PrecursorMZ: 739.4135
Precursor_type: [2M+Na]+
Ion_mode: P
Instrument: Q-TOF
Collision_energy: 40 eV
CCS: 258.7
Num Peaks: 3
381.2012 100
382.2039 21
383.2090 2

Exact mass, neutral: 358.2117
Formula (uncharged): C18H26N6O2
Annotate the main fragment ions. 381.2012 C18H26N6NaO2+
Degree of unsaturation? 9
